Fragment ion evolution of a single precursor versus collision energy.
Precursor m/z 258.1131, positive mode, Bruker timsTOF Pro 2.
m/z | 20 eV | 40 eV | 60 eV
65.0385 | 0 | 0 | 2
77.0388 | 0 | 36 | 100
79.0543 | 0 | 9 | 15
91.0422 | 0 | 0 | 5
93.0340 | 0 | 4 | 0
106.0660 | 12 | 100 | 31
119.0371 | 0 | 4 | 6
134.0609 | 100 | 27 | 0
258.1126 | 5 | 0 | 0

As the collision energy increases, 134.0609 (C8H8NO+) gives way to 77.0388 (C6H5+) as the dominant ion.
Which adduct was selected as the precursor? [M+H]+. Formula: C15H15NO3. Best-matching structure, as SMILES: COc1ccc(OC(=O)N(C)c2ccccc2)cc1.
